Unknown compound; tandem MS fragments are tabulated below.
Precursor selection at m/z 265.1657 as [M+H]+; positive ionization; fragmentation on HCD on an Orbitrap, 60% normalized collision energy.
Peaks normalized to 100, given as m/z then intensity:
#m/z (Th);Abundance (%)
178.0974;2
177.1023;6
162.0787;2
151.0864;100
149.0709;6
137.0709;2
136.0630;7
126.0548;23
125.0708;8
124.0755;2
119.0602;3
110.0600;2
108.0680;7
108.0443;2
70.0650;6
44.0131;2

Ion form [M+H]+; neutral M computed as 265.1657 - 1.0073 = 264.1584.
Entry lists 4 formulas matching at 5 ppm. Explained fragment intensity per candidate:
C13H20N4O2 -0.8 ppm, 100%
C13H28OS2 +1.0 ppm, 0%
C8H21ClN8 +2.5 ppm, 12%
C12H24O6 +4.3 ppm, 0%
The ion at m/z 125.0708 discriminates the candidates: C13H20N4O2 gives C6H9N2O+, while C8H21ClN8 offers no subformula.
Best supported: C13H20N4O2, mass error -0.8 ppm, RDBE 6.
Interpreting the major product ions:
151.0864 C8H11N2O+, loss of C5H10N2O
136.0630 C7H8N2O+, loss of C6H13N2O
125.0708 C6H9N2O+, loss of C7H12N2O
108.0680 C6H8N2+, loss of C7H13N2O2
70.0650 C4H8N+, loss of C9H13N3O2
The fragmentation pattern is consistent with CCNC(=O)N1CCN(c2cc(OC)ccn2)CC1, formula C13H20N4O2.
